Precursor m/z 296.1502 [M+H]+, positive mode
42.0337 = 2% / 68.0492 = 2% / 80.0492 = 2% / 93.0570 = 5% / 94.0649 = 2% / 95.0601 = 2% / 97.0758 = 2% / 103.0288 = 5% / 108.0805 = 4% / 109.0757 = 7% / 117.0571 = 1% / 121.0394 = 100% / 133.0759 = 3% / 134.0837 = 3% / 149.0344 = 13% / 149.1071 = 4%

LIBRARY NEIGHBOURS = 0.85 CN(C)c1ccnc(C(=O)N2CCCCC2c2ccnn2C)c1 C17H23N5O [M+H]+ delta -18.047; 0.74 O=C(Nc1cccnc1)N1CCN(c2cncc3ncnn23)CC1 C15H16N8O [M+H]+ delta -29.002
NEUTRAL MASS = 295.1433
CANDIDATE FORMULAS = C16H25NS2 (+0.3 ppm), C8H18F5N5O (-0.8 ppm), C16H17N5O (-1.3 ppm), C8H19ClFN9 (-2.3 ppm), C13H26FNOS2 (-3.6 ppm); 10 CHNOPSFCl formulas within 5 ppm
FORMULA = C16H17N5O
SMILES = Cc1n[nH]c(C)c1C1CCCN1C(=O)c1ccc(C#N)cn1
INSTRUMENT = Orbitrap ID-X
COLLISION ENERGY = NCE 60
